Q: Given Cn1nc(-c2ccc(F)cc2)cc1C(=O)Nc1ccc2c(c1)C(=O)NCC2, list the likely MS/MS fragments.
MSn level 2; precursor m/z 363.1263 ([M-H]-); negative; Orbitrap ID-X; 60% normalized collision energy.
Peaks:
{41.9979, 0.267} {52.0186, 0.054} {54.0342, 1.000} {100.0184, 0.065} {120.0245, 0.190} {132.0444, 0.259} {140.0370, 0.023} {187.0498, 0.211}
